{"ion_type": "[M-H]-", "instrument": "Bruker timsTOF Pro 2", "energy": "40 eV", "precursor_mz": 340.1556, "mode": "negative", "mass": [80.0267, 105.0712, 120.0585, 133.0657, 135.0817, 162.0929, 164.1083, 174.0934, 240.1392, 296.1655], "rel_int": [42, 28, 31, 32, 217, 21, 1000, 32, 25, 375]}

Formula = C20H23NO4
Smiles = C1CN(C(=O)C(C)c2ccccc2)CCC1Cc1occc1C(=O)O
